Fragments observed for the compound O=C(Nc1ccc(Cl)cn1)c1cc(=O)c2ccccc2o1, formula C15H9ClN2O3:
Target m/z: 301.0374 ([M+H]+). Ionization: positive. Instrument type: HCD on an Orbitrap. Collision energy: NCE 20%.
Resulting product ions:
#1 301.037  100
#2 147.044  31
#3 91.054  16
#4 283.027  11
#5 273.042  5
#6 173.023  4
#7 191.034  3
